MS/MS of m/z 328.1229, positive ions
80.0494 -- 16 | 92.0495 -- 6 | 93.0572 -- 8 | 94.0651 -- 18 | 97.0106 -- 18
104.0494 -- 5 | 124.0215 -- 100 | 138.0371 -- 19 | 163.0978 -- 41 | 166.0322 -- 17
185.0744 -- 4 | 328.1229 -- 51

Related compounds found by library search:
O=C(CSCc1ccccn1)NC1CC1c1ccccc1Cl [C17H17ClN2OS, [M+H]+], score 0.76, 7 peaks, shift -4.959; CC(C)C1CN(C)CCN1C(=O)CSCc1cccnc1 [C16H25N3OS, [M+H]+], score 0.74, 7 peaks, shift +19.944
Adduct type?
[M+H]+
Which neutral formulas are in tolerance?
C17H23Cl2NO (-0.1 ppm), C16H17N5OS (+0.7 ppm), C11H12F3N9 (-3.5 ppm); 25 CHNOPSFCl formulas within 5 ppm
Assigned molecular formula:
C16H17N5OS
Which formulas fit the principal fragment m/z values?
163.0978 C8H11N4+; 138.0371 C7H8NS+; 94.0651 C6H8N+
Notes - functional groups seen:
amide; thioether; benzene ring
Best-matching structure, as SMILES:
CC(C)c1nnc2ccc(SCC(=O)Nc3ccccc3)nn12
Instrument:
Orbitrap ID-X
Collision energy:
NCE 20/30/60 merged
